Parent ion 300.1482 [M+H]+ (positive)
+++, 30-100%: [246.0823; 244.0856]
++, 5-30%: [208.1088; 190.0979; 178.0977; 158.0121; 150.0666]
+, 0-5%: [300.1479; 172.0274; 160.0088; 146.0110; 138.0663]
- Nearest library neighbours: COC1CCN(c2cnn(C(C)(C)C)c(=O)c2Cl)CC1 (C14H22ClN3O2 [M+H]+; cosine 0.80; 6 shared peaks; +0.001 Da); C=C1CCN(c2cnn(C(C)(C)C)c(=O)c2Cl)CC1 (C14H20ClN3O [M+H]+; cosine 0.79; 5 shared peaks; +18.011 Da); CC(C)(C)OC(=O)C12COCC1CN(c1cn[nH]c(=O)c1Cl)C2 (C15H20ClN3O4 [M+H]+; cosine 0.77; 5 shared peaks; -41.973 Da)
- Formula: C14H22ClN3O2
- Which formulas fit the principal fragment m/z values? 244.0856 C10H15ClN3O2+; 208.1088 C10H14N3O2+; 190.0979 C10H12N3O+
- Which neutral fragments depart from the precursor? C4H8 (butene) to 244.0856
- Deduced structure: c1(N2CCCC(CO)C2)cnn(C(C)(C)C)c(=O)c1Cl
- MS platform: Bruker timsTOF Pro 2
- Which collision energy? 20/40/60 eV combined
- Collision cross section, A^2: 168.7
